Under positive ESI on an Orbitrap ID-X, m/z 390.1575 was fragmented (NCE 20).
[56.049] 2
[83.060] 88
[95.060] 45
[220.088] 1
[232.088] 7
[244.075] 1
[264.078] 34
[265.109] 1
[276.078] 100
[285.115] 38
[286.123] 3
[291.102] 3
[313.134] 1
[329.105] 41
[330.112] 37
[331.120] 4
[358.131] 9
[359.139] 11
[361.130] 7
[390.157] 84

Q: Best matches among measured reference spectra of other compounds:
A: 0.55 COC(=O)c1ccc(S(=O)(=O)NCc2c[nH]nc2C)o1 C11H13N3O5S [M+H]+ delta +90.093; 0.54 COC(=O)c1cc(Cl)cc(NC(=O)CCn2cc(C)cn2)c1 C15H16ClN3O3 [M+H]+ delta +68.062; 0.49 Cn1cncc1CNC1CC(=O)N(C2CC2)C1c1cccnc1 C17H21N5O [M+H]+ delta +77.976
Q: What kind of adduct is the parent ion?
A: [M+H]+
Q: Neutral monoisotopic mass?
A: 389.1499
Q: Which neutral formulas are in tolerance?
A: C18H20FN5O4 (+0.7 ppm), C15H33Cl2N3S2 (+2.4 ppm), C14H28FNO8S (-4.5 ppm); 51 CHNOPSFCl formulas within 5 ppm
Q: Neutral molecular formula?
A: C18H20FN5O4
Q: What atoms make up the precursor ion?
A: C18H21FN5O4+
Q: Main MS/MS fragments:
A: 276.078 C13H11FN3O3+, 95.060 C5H7N2+, 83.060 C4H7N2+
Q: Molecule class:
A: Naphthyridines
Q: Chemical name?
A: Gemifloxacin
Q: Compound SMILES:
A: CON=C1CN(c2nc3c(cc2F)c(=O)c(C(=O)O)cn3C2CC2)CC1CN
